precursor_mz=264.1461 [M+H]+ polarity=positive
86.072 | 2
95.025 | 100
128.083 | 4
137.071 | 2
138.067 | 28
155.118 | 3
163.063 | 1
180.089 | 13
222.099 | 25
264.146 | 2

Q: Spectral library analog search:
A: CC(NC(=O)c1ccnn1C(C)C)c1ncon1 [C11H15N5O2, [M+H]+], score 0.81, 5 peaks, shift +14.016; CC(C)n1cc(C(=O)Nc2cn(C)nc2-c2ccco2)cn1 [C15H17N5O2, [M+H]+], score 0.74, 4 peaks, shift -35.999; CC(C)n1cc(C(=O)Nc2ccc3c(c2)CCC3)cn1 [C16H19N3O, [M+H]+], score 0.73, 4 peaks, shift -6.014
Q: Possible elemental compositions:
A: C9H18FN5O3 (-2.1 ppm), C12H17N5O2 (+2.3 ppm), C11H22ClN3O2 (-4.7 ppm), C7H18ClN9 (+5.5 ppm), C11H21NO6 (+7.4 ppm); 8 CHNOPSFCl formulas within 10 ppm
Q: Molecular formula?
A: C12H17N5O2
Q: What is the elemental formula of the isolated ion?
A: C12H18N5O2+
Q: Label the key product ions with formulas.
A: 222.099 C9H12N5O2+, 138.067 C6H8N3O+, 95.025 C4H3N2O+
Q: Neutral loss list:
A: C3H6 (propene) to 222.099
Q: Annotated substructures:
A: amide, pyrazole
Q: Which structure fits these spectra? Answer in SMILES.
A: Cc1nc(CN(C)C(=O)c2ccnn2C(C)C)no1
Q: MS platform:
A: Bruker timsTOF Pro 2
Q: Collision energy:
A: stepped 20/40/60 eV
Q: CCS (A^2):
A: 159.2
